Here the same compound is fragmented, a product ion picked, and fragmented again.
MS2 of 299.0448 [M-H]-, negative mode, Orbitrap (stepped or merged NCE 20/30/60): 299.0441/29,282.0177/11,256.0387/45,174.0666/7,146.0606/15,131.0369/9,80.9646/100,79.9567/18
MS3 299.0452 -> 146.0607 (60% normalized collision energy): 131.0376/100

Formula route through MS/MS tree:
C10H11N4O5S- -(CH3N3O4S)-> C9H8NO-
Formula	C10H12N4O5S
Smiles	CN1c2cc(O)c(N=NC(N)=O)cc2CC1S(=O)(=O)O
Name	Carbazochrome sulfonic acid
